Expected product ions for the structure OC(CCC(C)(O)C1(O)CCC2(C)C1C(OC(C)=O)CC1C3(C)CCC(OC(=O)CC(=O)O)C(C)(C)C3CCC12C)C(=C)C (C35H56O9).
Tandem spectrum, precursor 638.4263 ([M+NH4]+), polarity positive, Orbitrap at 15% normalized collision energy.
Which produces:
mass_to_charge = [107.085, 125.096, 143.106, 191.179, 283.242, 325.253, 403.337, 421.347, 439.357, 525.357, 543.368];
int = [5, 60, 4, 10, 5, 6, 5, 57, 100, 39, 27];
annotation = ["C8H11+", "C8H13O+", "C8H15O2+", "C14H23+", "C21H31+", "C23H33O+", "", "C30H45O+", "C30H47O2+", "C33H49O5+", "C33H51O6+"]
